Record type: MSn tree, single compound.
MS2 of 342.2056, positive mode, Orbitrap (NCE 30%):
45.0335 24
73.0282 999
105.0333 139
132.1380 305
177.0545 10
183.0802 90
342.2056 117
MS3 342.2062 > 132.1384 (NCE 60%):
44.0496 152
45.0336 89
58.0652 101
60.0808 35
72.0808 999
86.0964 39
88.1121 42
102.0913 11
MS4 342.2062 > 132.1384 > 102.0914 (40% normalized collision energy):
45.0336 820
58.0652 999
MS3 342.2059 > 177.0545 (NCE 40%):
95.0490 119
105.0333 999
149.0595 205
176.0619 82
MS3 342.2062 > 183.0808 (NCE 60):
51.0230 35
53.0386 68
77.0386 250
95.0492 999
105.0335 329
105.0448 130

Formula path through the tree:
C21H28NO3+ -(C14H10O2)-> C7H18NO+ -(C2H6)-> C5H12NO+
C21H28NO3+ -(C11H19N)-> C10H9O3+
C21H28NO3+ -(C8H17NO2)-> C13H11O+
{"adduct": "[M]+", "formula": "C21H28NO3+", "class": "Diphenylmethanes", "name": "Methylbenactyzium", "smiles": "C(=O)(OCC[N+](C)(CC)CC)C(O)(c1ccccc1)c1ccccc1"}
